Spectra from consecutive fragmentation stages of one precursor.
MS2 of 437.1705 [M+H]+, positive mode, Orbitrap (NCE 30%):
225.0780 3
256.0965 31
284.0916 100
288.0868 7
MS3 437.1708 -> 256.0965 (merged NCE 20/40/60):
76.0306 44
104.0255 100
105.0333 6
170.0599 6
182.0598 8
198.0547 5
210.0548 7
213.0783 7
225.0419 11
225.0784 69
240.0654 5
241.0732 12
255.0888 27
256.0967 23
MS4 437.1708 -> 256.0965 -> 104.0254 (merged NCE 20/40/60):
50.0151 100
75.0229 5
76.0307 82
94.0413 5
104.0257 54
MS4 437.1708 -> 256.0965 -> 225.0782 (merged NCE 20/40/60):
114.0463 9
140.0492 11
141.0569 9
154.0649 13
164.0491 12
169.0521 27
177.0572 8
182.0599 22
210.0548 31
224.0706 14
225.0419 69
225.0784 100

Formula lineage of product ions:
C24H25N2O6+ -(C9H11NO3)-> C15H14NO3+ -(C8H10NO2)-> C7H4O+
C24H25N2O6+ -(C9H11NO3)-> C15H14NO3+ -(CH3O)-> C14H11NO2+
Question: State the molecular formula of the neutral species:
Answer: C24H24N2O6
Question: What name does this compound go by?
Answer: N,N'-bis(2,5-dimethoxyphenyl)terephthalamide
Question: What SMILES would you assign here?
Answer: c1cc(OC)c(NC(=O)c2ccc(C(=O)Nc3cc(OC)ccc3OC)cc2)cc1OC
